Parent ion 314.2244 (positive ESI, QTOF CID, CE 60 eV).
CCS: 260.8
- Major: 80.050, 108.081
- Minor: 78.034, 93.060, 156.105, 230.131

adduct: [M+H]+
formula: C19H27N3O
fragments: 108.081 C7H10N+; 80.050 C5H6N+
smiles: CCC(Cc1ccccc1)NC(=O)N(C)Cc1ccn(CC)c1
